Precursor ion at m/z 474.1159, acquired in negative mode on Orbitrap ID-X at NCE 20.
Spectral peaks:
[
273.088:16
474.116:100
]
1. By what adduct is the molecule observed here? [M-H]-
2. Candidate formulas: C22H25N3O5S2 (-0.8 ppm), C16H27ClF5NO5S (+2.8 ppm), C11H19F6N7O7 (-3.9 ppm), C16H28Cl2F5N3OS (-3.9 ppm), C25H24F3NOS2 (-4.1 ppm); 172 CHNOPSFCl formulas within 5 ppm
3. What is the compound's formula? C22H25N3O5S2
4. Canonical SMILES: CCOc1ccc(CNC(=O)C2CCN(S(=O)(=O)c3ccc4[nH]c(=O)sc4c3)CC2)cc1
5. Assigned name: N-[(4-ETHOXYPHENYL)METHYL]-1-[(2-OXO-2,3-DIHYDRO-1,3-BENZOTHIAZOL-6-YL)SULFONYL]PIPERIDINE-4-CARBOXAMIDE
